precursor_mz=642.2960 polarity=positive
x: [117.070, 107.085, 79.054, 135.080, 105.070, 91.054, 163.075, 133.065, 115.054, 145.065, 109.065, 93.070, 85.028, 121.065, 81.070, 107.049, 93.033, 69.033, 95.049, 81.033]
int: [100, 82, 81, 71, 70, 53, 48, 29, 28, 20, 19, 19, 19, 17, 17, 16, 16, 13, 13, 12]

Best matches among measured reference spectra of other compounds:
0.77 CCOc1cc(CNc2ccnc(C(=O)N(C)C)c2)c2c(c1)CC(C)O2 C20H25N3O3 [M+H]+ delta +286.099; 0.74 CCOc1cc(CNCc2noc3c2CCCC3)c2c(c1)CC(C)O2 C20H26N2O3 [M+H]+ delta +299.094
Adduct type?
[M+NH4]+
Candidate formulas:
C24H48Cl2F2N6O2S2 (-0.6 ppm), C27H44O16 (-1.2 ppm), C30H42FN2O9P (+1.6 ppm), C30H45N2O8PS (-2.0 ppm), C39H41ClO5 (-3.3 ppm); 355 CHNOPSFCl formulas within 5 ppm
Formula:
C27H44O16
What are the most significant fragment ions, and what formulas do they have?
117.070 C9H9+; 107.085 C8H11+; 79.054 C6H7+
Annotation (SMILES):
CC(C)CC(=O)OC1OC=C(COC2OC(COC3OC(CO)C(O)C(O)C3O)C(O)C(O)C2O)C2CC(O)C(CO)C12
Identified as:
Kanokoside D
Family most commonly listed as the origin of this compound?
Caprifoliaceae
Instrument:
Orbitrap ID-X
Energy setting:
NCE 60
